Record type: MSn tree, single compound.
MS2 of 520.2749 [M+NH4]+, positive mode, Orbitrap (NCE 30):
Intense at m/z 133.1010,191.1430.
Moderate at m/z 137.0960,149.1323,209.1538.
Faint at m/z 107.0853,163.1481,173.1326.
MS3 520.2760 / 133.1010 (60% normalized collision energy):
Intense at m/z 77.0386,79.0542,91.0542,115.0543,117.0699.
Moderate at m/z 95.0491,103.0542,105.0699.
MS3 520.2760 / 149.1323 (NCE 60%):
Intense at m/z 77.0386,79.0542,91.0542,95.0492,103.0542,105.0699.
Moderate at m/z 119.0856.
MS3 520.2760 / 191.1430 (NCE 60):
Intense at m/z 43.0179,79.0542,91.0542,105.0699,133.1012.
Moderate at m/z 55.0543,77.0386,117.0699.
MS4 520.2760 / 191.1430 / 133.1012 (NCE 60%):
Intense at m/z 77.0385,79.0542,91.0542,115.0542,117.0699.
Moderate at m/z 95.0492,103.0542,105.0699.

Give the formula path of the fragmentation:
C24H42NO11+, minus C14H29NO11 gives C10H13+
C24H42NO11+, minus C13H25NO11 gives C11H17+
C24H42NO11+, minus C11H23NO10 gives C13H19O+, minus C3H6O gives C10H13+
Formula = C24H38O11
Class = Fatty Acyls / Fatty acyl glycosides
Np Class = Terpenoids > Apocarotenoids
Smiles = CC1=CC(=O)CC(C)(C)C1C=CC(C)OC1OC(CO)C(O)C(O)C1OC1OCC(O)(CO)C1O
Name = Salvionoside B
Main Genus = Trifolium
